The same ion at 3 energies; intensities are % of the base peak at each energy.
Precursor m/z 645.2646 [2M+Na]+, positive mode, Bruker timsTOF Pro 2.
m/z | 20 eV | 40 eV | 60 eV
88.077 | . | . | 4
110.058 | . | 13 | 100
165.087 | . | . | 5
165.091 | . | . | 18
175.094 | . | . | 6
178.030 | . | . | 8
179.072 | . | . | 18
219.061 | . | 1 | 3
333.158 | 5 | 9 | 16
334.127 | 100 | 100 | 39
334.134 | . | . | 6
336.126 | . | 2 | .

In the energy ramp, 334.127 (C15H21NNaO6+) starts as the base peak and 110.058 (C4H9NNaO+) ends as it.
Formula	C15H21NO6
Smiles	C(COC)N(CC(=O)O)C(=O)c1cc(OC)c(C)c(OC)c1
Name	2-[1-(3,5-dimethoxy-4-methylphenyl)-N-(2-methoxyethyl)formamido]acetic acid
